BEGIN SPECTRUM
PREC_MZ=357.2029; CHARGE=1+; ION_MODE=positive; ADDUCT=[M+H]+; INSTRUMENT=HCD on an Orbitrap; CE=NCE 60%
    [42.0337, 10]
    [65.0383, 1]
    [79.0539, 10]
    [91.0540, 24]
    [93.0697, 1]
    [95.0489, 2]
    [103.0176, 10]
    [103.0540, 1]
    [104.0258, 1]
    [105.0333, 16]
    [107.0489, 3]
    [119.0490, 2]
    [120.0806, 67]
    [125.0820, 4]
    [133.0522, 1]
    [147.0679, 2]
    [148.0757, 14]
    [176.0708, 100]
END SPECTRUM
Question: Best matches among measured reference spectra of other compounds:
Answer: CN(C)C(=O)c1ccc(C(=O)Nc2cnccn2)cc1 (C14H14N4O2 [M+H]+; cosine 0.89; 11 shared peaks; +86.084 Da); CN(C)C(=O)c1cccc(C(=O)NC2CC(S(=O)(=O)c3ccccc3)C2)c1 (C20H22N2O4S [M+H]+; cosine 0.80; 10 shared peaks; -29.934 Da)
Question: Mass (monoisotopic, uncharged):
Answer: 356.1961
Question: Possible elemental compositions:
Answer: C18H24N6O2 (-1.3 ppm), C15H30F2N2O3S (+3.1 ppm), C19H33O2PS (+4.9 ppm); 27 CHNOPSFCl formulas within 5 ppm
Question: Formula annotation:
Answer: C18H24N6O2
Question: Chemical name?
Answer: 4-[4-(5-imino-1-methyl-2,5-dihydro-1H-1,2,4-triazol-3-yl)piperidine-1-carbonyl]-N,N-dimethylbenzamide
Question: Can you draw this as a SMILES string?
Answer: C(=O)(c1ccc(C(=O)N(C)C)cc1)N1CCC(c2nc(N)n(C)n2)CC1
